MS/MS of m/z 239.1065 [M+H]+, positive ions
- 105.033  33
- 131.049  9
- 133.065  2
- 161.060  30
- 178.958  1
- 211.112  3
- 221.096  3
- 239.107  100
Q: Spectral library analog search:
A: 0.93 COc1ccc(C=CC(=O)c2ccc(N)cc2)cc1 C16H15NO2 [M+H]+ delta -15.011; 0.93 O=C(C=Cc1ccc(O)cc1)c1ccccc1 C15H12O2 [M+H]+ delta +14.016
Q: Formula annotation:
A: C16H14O2
Q: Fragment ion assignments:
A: 211.112 C15H15O+, 161.060 C10H9O2+, 131.049 C9H7O+, 105.033 C7H5O+
Q: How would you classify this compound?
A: Linear 1,3-diarylpropanoids
Q: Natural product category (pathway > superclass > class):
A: Shikimates and Phenylpropanoids > Flavonoids
Q: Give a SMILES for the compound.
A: COc1ccc(C=CC(=O)c2ccccc2)cc1
Q: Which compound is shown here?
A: 4-Methoxychalcone
Q: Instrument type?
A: Orbitrap ID-X
Q: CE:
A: NCE 20%
